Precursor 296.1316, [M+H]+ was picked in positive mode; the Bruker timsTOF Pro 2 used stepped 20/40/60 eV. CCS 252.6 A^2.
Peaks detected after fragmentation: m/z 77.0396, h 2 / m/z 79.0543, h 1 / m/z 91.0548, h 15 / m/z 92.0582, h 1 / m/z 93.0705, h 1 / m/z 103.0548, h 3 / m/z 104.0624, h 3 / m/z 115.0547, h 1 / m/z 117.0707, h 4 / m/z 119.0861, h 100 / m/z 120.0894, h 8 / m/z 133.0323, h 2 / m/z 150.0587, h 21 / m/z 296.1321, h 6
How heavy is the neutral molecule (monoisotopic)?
295.1242
Ion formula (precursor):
C15H22NO3S+
What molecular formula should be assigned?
C15H21NO3S
Molecular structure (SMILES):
Cc1ccc(C)c(CC(=O)NC2CCCS(=O)(=O)C2)c1
